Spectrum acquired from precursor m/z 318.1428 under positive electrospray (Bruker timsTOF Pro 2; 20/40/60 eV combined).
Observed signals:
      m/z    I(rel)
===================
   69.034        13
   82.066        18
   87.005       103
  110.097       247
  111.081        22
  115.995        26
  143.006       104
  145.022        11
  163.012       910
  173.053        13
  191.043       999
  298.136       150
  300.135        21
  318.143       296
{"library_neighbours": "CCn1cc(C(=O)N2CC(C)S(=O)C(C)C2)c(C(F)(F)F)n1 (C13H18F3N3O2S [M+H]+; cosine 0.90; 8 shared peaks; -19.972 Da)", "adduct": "[M+H]+", "formula": "C14H18F3N3O2", "rdbe": "6", "groups": "amide; piperidine; pyrazole; trifluoromethyl", "smiles": "CCn1cc(C(=O)N2CCCC3OCCC32)c(C(F)(F)F)n1"}
